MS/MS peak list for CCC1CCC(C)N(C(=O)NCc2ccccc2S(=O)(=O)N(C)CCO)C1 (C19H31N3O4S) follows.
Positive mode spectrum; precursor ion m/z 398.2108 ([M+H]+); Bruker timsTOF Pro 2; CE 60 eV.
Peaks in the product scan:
69.070:999[C5H9+] 126.128:748[C8H16N+] 154.123:319[C9H16NO+] 98.097:248[C6H12N+] 128.143:136[C8H18N+] 83.049:129[C5H7O+] 109.102:99[C8H13+] 97.102:85[C7H13+] 134.006:73[C7H4NS+] 67.054:63[C5H7+] 112.076:57[C6H10NO+] 91.054:52[C7H7+]
